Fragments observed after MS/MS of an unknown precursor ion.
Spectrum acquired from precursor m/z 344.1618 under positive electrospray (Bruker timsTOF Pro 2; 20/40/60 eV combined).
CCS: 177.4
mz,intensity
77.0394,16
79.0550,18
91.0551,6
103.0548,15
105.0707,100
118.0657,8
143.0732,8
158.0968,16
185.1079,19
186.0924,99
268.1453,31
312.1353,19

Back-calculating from [M+H]+, 344.1618 - 1.0073 yields a neutral mass of 343.1545 Da.
For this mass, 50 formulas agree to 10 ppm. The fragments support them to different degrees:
C16H18FN7O -3.4 ppm, 95%
C18H21N3O4 +3.8 ppm, 100%
C18H22ClN5 -5.4 ppm, 95%
C12H22N7O3P +6.8 ppm, 100%
Equal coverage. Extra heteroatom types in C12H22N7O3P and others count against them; C18H21N3O4 stands (+3.8 ppm, RDBE 10).
Interpreting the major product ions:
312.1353 C17H18N3O3+, loss of methanol (CH4O)
268.1453 C16H18N3O+, loss of C2H4O3
186.0924 C12H12NO+, loss of C6H10N2O3
158.0968 C11H12N+, loss of C7H10N2O4
118.0657 C8H8N+, loss of C10H14N2O4
105.0707 C8H9+, loss of C10H13N3O4
103.0548 C8H7+, loss of C10H15N3O4
79.0550 C6H7+, loss of C12H15N3O4
77.0394 C6H5+, loss of C12H17N3O4; phenyl
Correct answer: COCc1cccc(CN2C(=O)CC(C(=O)O)C2c2cnn(C)c2)c1 with formula C18H21N3O4
